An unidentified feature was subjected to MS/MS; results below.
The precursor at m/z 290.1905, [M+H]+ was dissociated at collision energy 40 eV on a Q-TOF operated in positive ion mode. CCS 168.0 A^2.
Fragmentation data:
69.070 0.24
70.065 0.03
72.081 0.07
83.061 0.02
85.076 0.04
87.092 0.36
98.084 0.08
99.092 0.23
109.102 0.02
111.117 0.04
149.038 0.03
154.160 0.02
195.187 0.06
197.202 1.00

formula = C13H27N3O2S
smiles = C1CCCC(CN2CCN(S(=O)(=O)NC)CC2)CC1
